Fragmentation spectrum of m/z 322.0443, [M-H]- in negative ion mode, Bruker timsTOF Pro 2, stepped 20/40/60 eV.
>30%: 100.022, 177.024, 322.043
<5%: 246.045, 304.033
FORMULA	C12H13N5O2S2
SMILES	O=C(Nc1nnc(-c2ccccn2)s1)N1CCS(=O)CC1
